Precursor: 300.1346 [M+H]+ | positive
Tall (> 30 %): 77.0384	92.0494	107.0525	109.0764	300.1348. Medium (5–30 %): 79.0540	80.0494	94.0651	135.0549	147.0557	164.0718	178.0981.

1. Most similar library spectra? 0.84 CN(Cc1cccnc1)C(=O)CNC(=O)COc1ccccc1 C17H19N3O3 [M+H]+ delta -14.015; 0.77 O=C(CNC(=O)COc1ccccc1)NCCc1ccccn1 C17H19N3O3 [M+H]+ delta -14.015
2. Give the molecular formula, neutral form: C16H17N3O3
3. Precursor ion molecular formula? C16H18N3O3+
4. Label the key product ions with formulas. 164.0718 C9H10NO2+; 135.0549 C7H7N2O+; 109.0764 C6H9N2+; 92.0494 C6H6N+; 77.0384 C6H5+
5. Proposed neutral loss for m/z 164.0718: C7H8N2O
6. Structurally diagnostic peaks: 77.0384 = phenyl
7. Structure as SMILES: O=C(CNC(=O)COc1ccccc1)NCc1cccnc1
8. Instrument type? Bruker timsTOF Pro 2
9. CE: 20/40/60 eV combined
10. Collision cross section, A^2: 159.7
